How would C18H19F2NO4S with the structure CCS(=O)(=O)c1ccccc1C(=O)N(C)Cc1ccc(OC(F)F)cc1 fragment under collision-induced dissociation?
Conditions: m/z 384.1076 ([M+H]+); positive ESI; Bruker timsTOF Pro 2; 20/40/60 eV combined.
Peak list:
abundant [above 30% of base peak]: [107.0494 [C7H7O+], 157.0465 [C8H7F2O+]]
less abundant [5-30%]: [168.9958 [C7H5O3S+], 197.0270 [C9H9O3S+]]
low abundance [below 5%]: [77.0389 [C6H5+], 104.0259 [C7H4O+]]
Collision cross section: 183.2
